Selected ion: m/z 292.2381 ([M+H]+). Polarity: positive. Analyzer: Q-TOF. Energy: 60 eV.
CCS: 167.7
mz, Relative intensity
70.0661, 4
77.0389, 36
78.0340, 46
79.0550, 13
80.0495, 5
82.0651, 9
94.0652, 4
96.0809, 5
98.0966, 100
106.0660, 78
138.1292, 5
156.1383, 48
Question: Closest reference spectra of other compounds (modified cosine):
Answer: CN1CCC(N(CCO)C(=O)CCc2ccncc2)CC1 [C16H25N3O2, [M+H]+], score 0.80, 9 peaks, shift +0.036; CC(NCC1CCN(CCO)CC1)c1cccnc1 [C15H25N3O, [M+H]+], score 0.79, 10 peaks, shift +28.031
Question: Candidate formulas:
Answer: C17H29N3O (-0.8 ppm), C10H26FN9 (+4.5 ppm), C14H30FN3O2 (-4.7 ppm), C15H34NO2P (-6.5 ppm); 5 CHNOPSFCl formulas within 10 ppm
Question: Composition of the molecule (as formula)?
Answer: C17H29N3O
Question: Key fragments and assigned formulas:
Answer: 156.1383 C9H18NO+, 106.0660 C7H8N+, 98.0966 C6H12N+, 96.0809 C6H10N+, 82.0651 C5H8N+, 79.0550 C6H7+, 78.0340 C5H4N+, 77.0389 C6H5+
Question: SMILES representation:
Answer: C1(CN(C)C(C)c2cccnc2)CCN(CC(C)O)CC1
